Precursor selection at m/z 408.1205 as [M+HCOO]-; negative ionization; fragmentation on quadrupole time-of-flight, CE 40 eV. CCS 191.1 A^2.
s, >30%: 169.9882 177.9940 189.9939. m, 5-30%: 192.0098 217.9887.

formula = C15H20F3N3O2S
smiles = CCN(CC(=O)NC(C)C)C(=O)CSc1ccc(C(F)(F)F)cn1
